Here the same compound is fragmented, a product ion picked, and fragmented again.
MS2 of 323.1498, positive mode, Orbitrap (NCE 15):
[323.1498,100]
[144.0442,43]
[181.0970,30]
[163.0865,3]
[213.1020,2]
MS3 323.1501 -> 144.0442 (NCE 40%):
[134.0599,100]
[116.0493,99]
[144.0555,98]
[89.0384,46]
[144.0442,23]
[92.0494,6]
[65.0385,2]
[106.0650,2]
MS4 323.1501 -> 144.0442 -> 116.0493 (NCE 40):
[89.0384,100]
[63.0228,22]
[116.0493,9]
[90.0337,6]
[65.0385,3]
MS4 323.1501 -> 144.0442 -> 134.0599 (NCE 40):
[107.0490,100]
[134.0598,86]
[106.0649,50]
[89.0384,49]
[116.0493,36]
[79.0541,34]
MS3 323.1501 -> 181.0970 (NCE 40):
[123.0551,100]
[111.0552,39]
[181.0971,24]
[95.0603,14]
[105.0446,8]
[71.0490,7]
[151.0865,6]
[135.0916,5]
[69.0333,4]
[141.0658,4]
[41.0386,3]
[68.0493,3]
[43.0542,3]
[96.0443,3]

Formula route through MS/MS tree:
C18H19N4O2+ -(C9H13N3O)-> C9H6NO+ -(CO)-> C8H6N+
Precursor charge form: [M+H]+
So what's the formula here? C18H18N4O2
Annotated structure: Cc1ccc(=O)n(CC2CN(C(=O)c3ccc4cc[nH]c4c3)C2)n1
